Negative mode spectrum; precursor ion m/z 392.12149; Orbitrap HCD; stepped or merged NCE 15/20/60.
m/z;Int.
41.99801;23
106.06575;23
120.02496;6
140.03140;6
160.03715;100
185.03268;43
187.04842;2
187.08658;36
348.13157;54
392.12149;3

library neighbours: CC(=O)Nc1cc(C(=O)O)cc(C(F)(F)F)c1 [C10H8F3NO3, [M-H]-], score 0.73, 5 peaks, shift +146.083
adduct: [M-H]-
candidate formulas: C16H27NO6S2 (+2.0 ppm), C19H18F3N3O3 (-3.2 ppm), C11H28ClN5O4S2 (+4.2 ppm); 72 CHNOPSFCl formulas within 5 ppm
formula: C19H18F3N3O3
neutral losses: CO2 (carbon dioxide) to 348.13157
groups: urea, carbamate, benzene ring, trifluoromethyl
smiles: c1cccc(C(F)(F)F)c1NC(=O)NCC1CN(c2ccc(C)cc2)C(=O)O1
